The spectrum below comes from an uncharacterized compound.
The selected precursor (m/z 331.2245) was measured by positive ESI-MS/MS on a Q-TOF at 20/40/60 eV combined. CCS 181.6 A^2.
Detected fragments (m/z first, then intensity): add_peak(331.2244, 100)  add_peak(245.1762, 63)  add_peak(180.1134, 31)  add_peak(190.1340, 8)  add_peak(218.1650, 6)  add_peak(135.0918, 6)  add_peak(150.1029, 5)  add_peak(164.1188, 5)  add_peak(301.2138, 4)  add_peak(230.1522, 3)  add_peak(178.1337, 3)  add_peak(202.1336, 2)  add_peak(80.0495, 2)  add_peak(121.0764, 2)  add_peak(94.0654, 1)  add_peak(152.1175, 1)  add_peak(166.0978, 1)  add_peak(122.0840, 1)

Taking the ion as [M+H]+, the neutral mass is 331.2245 - 1.0073 = 330.2172 Da.
Neutral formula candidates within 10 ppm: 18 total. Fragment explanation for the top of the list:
C17H26N6O +1.3 ppm, 100%
C16H30N2O5 +5.3 ppm, 80%
C19H32F2S -6.2 ppm, 46%
C21H30O3 -6.9 ppm, 45%
C17H31FN2OS +9.4 ppm, 73%
Annotation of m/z 152.1175 as C8H14N3+ requires C17H26N6O; C16H30N2O5 cannot supply it.
Highest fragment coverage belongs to C17H26N6O, which deviates by +1.3 ppm and has RDBE 8.
Observed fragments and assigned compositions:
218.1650 C13H20N3+, loss of C4H7N3O
190.1340 C11H16N3+, loss of C6H11N3O
180.1134 C9H14N3O+, loss of C8H13N3
150.1029 C8H12N3+, loss of C9H15N3O
135.0918 C8H11N2+, loss of C9H16N4O
Q: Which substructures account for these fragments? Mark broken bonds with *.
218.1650 *C1CCCN(c2cc(CC)nc(CC)n2)C1
180.1134 *CCCC(C*)c1nnc(CO)n1C
150.1029 *N(*)c1cc(CC)nc(CC)n1
135.0918 *c1cc(CC)nc(CC)n1
Best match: CCc1cc(N2CCCC(c3nnc(CO)n3C)C2)nc(CC)n1 [C17H26N6O]
